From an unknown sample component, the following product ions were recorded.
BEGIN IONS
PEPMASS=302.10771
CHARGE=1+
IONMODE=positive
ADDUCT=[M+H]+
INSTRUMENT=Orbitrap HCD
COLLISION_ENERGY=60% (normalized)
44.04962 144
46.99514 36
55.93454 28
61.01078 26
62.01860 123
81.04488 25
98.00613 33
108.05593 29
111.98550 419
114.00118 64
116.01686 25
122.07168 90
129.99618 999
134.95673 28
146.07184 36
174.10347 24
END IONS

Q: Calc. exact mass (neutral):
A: 301.0997
Q: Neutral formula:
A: C14H15N5OS
Q: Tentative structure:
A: O=C(c1cscn1)N1CC2CN(c3cnccn3)CC2C1
